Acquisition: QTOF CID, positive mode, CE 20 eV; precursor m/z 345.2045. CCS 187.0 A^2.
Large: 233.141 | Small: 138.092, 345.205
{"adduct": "[M+H]+", "candidate_formulas": "C17H24N6O2 (+3.3 ppm), C12H24F4N6O (+7.1 ppm), C16H31F3O2S (-7.2 ppm); 37 CHNOPSFCl formulas within 10 ppm", "formula": "C17H24N6O2", "fragments": "233.141 C12H17N4O+", "groups": "amide; tertiary amine; piperidine; pyrimidine", "smiles": "CCCc1noc(C(C)N2CCC(C(=O)Nc3ncccn3)CC2)n1"}
